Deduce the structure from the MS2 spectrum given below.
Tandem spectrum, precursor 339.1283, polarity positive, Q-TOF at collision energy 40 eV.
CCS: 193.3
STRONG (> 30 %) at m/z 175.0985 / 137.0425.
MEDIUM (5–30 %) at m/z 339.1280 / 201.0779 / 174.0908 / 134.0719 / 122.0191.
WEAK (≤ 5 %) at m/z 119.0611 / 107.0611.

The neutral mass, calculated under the [M+H]+ assumption, is 339.1283 - 1.0073 = 338.1210 Da.
Of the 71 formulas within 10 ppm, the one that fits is C18H18N4OS (+2.6 ppm, RDBE 12).
Peak-by-peak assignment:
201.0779 C10H9N4O+, loss of C8H10S
175.0985 C9H11N4+, loss of C9H8OS
137.0425 C8H9S+, loss of C10H10N4O
122.0191 C7H6S+, loss of C11H13N4O
Substructure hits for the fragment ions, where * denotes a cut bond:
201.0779 *C(=O)Nc1cccc(-c2n[nH]c(C)n2)c1
175.0985 *Nc1cccc(-c2n[nH]c(C)n2)c1
137.0425 *Cc1ccc(SC)cc1
122.0191 *c1ccc(SC)cc1
It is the C18H18N4OS compound drawn as CSc1ccc(CC(=O)Nc2cccc(-c3n[nH]c(C)n3)c2)cc1.
